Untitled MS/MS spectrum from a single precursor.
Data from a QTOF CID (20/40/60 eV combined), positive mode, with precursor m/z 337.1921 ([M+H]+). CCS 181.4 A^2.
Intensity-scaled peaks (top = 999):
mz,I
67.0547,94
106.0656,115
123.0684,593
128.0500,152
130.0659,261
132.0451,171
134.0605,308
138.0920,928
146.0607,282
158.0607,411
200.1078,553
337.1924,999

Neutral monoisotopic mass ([M+H]+): 337.1921 - 1.0073 = 336.1848 Da
Even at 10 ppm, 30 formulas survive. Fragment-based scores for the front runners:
C18H25FN2O3 -0.3 ppm, 100%
C21H24N2O2 +3.1 ppm, 100%
C18H28N2O2S -6.9 ppm, 100%
Fragment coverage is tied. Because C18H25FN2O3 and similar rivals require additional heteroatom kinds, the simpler C21H24N2O2 is chosen (+3.1 ppm; RDBE 11).
Can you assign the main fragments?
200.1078 C13H14NO+, loss of C8H11NO
158.0607 C10H8NO+, loss of C11H17NO
138.0920 C8H12NO+, loss of C13H13NO
134.0605 C8H8NO+, loss of C13H17NO
123.0684 C7H9NO+, loss of C14H16NO
Fragment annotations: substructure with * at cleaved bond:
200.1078 *C1CCC2(CC1)C(=O)Nc1ccccc12
138.0920 *Nc1cc(C)ccc1OC
134.0605 *Nc1cc(C)ccc1OC
Formula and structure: C21H24N2O2; C12(CCC(Nc3cc(C)ccc3OC)CC1)C(=O)Nc1ccccc12
